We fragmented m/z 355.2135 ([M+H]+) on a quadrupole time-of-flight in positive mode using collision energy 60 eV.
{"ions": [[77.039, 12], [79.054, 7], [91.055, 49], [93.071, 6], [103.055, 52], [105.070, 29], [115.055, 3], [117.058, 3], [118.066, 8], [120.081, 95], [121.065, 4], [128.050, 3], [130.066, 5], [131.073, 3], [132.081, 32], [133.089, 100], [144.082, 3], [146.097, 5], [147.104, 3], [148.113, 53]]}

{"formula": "C20H26N4O2", "rdbe": "10", "smiles": "CN(C)CC(NC(=O)CNC(=O)NCc1ccccc1)c1ccccc1"}
